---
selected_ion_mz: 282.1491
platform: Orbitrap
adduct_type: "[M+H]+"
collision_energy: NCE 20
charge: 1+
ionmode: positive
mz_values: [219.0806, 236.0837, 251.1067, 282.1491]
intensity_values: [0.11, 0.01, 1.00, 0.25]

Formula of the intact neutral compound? C18H19NO2
Which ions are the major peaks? 251.1067 C17H15O2+; 219.0806 C16H11O+
Name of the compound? (-)-Lirinidine
Give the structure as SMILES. COc1cc2c3c(c1O)-c1ccccc1CC3N(C)CC2
